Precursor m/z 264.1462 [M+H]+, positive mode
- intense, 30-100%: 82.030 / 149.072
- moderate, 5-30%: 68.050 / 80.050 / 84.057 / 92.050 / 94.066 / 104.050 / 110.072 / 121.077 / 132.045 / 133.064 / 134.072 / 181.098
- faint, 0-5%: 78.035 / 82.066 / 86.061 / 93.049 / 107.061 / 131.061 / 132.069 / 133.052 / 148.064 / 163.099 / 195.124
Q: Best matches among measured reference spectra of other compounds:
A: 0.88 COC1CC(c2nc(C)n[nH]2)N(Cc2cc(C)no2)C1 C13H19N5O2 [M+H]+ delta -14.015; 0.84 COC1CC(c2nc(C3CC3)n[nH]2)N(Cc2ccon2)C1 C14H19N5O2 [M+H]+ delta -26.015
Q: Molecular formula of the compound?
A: C12H17N5O2
Q: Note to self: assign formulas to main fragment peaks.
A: 181.098 C9H13N2O2+, 149.072 C8H9N2O+, 134.072 C7H8N3+, 121.077 C7H9N2+, 94.066 C6H8N+, 84.057 C3H6N3+, 82.030 C4H4NO+, 80.050 C5H6N+
Q: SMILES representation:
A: COC1CC(c2nc(C)n[nH]2)N(Cc2ccno2)C1
Q: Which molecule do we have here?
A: 5-[(2S,4R)-4-methoxy-1-[(1,2-oxazol-5-yl)methyl]pyrrolidin-2-yl]-3-methyl-1H-1,2,4-triazole
Q: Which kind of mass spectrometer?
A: Bruker timsTOF Pro 2
Q: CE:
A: 40 eV
Q: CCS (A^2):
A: 158.1
